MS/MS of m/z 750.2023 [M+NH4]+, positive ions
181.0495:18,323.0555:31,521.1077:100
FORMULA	C37H32O16
FRAGMENTS	521.1077 C27H21O11+; 323.0555 C18H11O6+; 181.0495 C9H9O4+
CLASS	2-arylbenzofuran flavonoids
SMILES	COC(=O)C(Cc1ccc(O)c(O)c1)OC(=O)C1c2c(C=CC(=O)OC(Cc3ccc(O)c(O)c3)C(=O)O)ccc(O)c2OC1c1ccc(O)c(O)c1
NAME	9''-Methyl salvianolate B
INSTRUMENT	Orbitrap ID-X
COLLISION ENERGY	NCE 15
